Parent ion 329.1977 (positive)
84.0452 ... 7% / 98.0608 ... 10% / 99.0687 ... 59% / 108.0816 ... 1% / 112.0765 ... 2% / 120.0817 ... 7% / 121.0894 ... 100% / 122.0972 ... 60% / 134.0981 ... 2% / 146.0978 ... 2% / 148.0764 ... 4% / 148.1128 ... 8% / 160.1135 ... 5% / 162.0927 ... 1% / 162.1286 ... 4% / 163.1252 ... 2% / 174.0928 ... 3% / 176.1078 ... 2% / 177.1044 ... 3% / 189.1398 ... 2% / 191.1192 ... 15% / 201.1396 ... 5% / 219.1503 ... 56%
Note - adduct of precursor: [M+H]+
Exact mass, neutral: 328.1899
Formula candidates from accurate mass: C11H24N10S (-0.6 ppm), C18H24N4O2 (+1.5 ppm), C18H32OS2 (+2.9 ppm), C10H28N6O4S (+3.5 ppm); 30 CHNOPSFCl formulas within 10 ppm
Neutral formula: C18H24N4O2
What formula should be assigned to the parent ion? C18H25N4O2+
Can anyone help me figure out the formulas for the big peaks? 219.1503 C13H19N2O+, 191.1192 C11H15N2O+, 122.0972 C8H12N+, 121.0894 C8H11N+, 98.0608 C5H8NO+
Assign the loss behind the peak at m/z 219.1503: C5H6N2O
Structure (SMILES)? c1(C2CC2)noc(C2C(C)OCCN2Cc2cc(C)cc(C)n2)n1
Proposed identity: (2R,3S)-3-(3-cyclopropyl-1,2,4-oxadiazol-5-yl)-4-[(4,6-dimethylpyridin-2-yl)methyl]-2-methylmorpholine
Which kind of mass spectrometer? Bruker timsTOF Pro 2
Collision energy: 40 eV
CCS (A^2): 175.5
